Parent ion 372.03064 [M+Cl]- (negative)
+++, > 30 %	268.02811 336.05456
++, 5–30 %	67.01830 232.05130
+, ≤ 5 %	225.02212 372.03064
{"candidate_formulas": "C8H10ClF2N9O2 (-0.5 ppm), C18H12ClN3O2 (-1.7 ppm), C15H15NO6S (-2.3 ppm), C11H8F5N5O2 (+4.2 ppm); 44 CHNOPSFCl formulas within 5 ppm", "formula": "C18H12ClN3O2", "fragments": "336.05456 C18H11ClN3O2-, 268.02811 C14H7ClN3O-, 232.05130 C14H6N3O-", "smiles": "O=C(Nc1ccc(Cl)c(-c2nc3ccccc3[nH]2)c1)c1ccco1", "instrument": "Orbitrap ID-X", "collision_energy": "NCE 15/20/60 merged"}
